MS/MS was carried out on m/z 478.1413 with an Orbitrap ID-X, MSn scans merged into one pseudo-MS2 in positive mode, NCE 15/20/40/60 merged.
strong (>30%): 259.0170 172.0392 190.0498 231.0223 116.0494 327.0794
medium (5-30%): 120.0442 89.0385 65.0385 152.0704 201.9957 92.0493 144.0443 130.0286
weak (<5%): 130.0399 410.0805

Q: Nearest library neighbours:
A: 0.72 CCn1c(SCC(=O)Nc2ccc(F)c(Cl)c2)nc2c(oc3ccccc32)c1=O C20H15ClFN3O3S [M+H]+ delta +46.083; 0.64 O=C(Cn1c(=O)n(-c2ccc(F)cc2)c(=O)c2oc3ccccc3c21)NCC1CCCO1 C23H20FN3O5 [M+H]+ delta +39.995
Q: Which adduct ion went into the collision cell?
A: [M+H]+
Q: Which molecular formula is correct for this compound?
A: C25H23N3O5S
Q: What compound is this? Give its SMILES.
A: COC(=O)c1ccccc1NC(=O)CSc1nc2c(oc3ccccc32)c(=O)n1C1CCCC1
